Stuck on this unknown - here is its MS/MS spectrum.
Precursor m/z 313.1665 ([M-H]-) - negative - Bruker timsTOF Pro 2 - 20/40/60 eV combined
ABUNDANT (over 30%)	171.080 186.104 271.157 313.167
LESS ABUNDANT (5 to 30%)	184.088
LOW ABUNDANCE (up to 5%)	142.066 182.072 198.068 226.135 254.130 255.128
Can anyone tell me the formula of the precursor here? C17H21N4O2-. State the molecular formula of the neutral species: C17H22N4O2. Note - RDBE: 9. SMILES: CC(=O)NC(C)(C)C(=O)Nc1cc(-c2ccccc2C)nn1C. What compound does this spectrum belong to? 2-acetamido-2-methyl-N-[1-methyl-3-(2-methylphenyl)-1H-pyrazol-5-yl]propanamide.
